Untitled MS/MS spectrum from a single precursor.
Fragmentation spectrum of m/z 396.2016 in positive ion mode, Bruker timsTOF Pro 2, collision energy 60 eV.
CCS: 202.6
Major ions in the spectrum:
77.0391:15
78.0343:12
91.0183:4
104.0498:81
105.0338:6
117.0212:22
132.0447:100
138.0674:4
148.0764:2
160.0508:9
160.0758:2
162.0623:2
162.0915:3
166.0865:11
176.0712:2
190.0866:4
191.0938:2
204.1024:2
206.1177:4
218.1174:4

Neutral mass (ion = [M+H]+): 396.2016 - 1.0073 = 395.1943 Da.
Candidates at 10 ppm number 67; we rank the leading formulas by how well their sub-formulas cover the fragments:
C15H26N9O2P -1.0 ppm, 100%
C21H25N5O3 -3.6 ppm, 100%
C20H29NO7 -0.2 ppm, 99%
C16H26ClN9O -1.4 ppm, 99%
C17H29N7S2 +4.4 ppm, 99%
Fragment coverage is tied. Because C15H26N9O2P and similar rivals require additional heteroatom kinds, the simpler C21H25N5O3 is chosen (-3.6 ppm; RDBE 12).
Candidate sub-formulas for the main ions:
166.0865 C9H12NO2+, loss of C12H14N4O
160.0508 C8H6N3O+, loss of C13H20N2O2
132.0447 C8H6NO+, loss of C13H20N4O2
105.0338 C7H5O+, loss of C14H21N5O2; benzoyl
104.0498 C7H6N+, loss of C14H20N4O3
78.0343 C5H4N+, loss of C16H22N4O3
77.0391 C6H5+, loss of C15H21N5O3; phenyl
Pieces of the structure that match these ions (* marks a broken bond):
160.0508 *C(=O)c1ccc2c(c1)nnn2C
Correct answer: c12cc(C(=O)NCC3CCN(c4cc(OC)cc(OC)c4)C3)ccc1n(C)nn2 with formula C21H25N5O3
